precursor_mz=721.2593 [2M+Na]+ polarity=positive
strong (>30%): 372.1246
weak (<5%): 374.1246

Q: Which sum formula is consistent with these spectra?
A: C18H23NO4S
Q: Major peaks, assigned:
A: 372.1246 C18H23NNaO4S+
Q: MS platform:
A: Bruker timsTOF Pro 2
Q: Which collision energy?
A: 20 eV
Q: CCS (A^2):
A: 251.8
